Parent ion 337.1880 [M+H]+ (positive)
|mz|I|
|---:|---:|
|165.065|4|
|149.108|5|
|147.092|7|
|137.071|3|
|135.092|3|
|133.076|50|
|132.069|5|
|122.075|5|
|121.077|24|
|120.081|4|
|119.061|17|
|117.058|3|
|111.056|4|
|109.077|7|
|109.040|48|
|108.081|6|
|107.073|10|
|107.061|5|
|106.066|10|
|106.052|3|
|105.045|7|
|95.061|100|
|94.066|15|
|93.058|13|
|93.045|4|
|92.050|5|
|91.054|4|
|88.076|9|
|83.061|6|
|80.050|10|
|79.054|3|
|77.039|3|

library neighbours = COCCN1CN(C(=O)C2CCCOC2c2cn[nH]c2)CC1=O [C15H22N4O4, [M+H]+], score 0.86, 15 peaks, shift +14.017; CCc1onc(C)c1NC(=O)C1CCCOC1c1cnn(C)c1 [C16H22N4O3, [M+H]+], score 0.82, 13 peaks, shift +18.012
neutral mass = 336.1798
formula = C16H24N4O4
fragments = 133.076 C8H9N2+; 109.040 C5H5N2O+; 95.061 C5H7N2+
smiles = C1C(=O)N(CCOC)CN1C(=O)C1CCCOC1c1cnn(C)c1
instrument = Bruker timsTOF Pro 2
collision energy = 60 eV
ccs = 168.8
